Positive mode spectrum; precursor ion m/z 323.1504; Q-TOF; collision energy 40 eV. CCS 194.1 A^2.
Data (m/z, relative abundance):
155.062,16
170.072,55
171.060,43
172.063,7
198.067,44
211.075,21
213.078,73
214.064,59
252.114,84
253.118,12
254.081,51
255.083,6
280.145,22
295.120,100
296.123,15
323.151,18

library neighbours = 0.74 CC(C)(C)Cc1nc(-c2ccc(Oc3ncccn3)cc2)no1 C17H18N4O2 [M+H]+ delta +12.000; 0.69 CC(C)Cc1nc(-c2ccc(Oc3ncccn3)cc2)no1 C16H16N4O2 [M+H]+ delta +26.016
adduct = [M+H]+
formula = C18H18N4O2
fragments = 295.120 C16H15N4O2+; 254.081 C13H10N4O2+; 213.078 C11H9N4O+; 155.062 C10H7N2+
groups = benzene ring, pyrimidine
smiles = c1cnc(Oc2ccc(-c3noc(CCC4CCC4)n3)cc2)nc1
